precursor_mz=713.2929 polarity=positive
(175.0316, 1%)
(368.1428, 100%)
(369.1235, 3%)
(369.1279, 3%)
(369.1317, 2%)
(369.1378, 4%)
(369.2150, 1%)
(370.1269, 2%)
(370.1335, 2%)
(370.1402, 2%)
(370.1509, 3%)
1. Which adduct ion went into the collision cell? [2M+Na]+
2. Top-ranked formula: C18H23N3O2S
3. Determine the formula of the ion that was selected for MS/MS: C36H46N6NaO4S2+
4. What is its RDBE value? 9
5. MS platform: Bruker timsTOF Pro 2
6. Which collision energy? 20 eV
